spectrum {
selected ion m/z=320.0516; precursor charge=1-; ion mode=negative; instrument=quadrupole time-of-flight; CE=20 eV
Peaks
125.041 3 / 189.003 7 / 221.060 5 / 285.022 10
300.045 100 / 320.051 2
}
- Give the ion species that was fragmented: [M-H]-
- Suggest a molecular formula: C14H12FN3O3S
- Tentative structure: COc1ccc(S(=O)(=O)Nc2cccc3[nH]cnc23)c(F)c1
